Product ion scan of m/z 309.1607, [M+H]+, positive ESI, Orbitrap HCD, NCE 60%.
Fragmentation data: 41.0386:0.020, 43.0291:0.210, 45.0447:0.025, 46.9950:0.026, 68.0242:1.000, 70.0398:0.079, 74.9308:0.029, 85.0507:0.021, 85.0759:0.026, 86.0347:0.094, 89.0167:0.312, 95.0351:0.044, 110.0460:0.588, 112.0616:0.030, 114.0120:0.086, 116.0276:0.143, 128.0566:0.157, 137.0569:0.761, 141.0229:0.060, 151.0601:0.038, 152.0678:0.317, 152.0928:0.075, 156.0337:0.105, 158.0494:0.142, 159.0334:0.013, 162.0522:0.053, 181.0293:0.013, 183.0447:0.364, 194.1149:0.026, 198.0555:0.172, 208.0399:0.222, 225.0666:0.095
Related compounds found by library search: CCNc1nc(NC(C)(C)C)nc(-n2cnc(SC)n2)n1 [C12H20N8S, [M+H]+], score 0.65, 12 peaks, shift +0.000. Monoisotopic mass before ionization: 308.1532. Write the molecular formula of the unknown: C12H20N8S. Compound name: 6-[3-(METHYLSULFANYL)-1H-1,2,4-TRIAZOL-1-YL]-N2,N4-BIS(PROPAN-2-YL)-1,3,5-TRIAZINE-2,4-DIAMINE. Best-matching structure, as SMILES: CSc1ncn(-c2nc(NC(C)C)nc(NC(C)C)n2)n1.
